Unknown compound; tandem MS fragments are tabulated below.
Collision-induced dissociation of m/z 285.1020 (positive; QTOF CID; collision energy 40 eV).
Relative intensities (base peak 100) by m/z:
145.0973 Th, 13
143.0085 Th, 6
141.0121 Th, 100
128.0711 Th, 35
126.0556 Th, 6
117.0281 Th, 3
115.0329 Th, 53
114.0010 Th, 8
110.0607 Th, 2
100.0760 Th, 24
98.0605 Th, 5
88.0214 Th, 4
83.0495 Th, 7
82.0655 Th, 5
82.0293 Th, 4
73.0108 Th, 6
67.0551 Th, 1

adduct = [M+H]+
formula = C11H16N4O3S
smiles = Cc1csc(NC(=O)NCC2CCC(C(N)=O)O2)n1
